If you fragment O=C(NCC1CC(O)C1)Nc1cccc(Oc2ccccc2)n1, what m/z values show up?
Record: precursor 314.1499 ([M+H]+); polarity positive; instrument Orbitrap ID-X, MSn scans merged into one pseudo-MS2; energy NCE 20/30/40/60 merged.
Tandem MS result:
m/z,rel. int. [%],assignment
41.0386,3,C3H5+
51.0229,5,C4H3+
56.0495,8,C3H6N+
66.0338,4,C4H4N+
67.0542,5,C5H7+
77.0385,6,C6H5+
82.0287,19,C4H4NO+
93.0447,45,C5H5N2+
95.0491,21,C6H7O+
102.0913,6,C5H12NO+
105.0447,3,C6H5N2+
115.0542,7,
137.0345,15,C6H5N2O2+
142.0652,4,C10H8N+
170.0601,39,C11H8NO+
185.0710,3,C11H9N2O+
187.0866,100,C11H11N2O+
188.0707,4,
213.0659,88,C12H9N2O2+
314.1497,33,C17H20N3O3+
